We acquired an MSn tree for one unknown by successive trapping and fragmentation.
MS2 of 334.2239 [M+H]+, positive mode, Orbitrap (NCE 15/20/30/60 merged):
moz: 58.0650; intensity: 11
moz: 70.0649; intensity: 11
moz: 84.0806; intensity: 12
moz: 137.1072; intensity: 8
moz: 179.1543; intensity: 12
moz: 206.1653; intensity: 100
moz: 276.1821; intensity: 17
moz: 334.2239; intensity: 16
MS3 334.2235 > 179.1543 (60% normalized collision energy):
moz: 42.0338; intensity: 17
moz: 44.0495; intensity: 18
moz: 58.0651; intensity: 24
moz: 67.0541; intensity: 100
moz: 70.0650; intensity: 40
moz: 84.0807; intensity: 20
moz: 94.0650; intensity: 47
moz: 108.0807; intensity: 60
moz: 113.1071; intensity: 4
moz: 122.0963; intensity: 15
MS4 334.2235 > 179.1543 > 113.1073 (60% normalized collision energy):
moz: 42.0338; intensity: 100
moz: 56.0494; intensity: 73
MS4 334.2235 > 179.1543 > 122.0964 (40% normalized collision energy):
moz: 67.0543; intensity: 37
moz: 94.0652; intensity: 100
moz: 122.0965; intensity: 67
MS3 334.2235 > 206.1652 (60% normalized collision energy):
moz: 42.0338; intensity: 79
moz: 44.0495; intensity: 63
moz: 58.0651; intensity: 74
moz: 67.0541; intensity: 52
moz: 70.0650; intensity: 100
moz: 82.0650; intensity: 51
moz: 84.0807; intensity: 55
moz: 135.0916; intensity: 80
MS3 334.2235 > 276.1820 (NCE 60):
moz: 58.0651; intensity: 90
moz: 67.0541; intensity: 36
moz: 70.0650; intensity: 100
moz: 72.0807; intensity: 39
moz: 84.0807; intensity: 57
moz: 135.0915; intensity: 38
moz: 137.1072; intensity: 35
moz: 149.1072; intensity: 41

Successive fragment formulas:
C17H28N5O2+ -(C6H9N3O2)-> C11H19N2+ -(C5H6)-> C6H13N2+
C17H28N5O2+ -(C6H9N3O2)-> C11H19N2+ -(C3H7N)-> C8H12N+
C17H28N5O2+ -(C5H8N2O2)-> C12H20N3+
C17H28N5O2+ -(C3H6O)-> C14H22N5O+
Q: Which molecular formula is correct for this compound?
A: C17H27N5O2
Q: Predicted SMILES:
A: COC(C)c1noc(CN2CCCN(C3CCC(C#N)C3)CC2)n1
